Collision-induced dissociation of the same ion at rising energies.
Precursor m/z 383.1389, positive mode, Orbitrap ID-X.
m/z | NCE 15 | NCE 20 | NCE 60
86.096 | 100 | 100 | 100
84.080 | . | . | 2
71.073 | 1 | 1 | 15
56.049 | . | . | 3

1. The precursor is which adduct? [M+H]+
2. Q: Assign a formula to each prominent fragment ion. 86.096 C5H12N+, 71.073 C4H9N+
3. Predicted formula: C19H19ClN6O
4. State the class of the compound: Organoheterocyclic compounds / Isoquinolines and derivatives
5. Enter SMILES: CC(CN(C)C)Oc1nc(Nc2cc3cccc(Cl)c3cn2)cnc1C#N
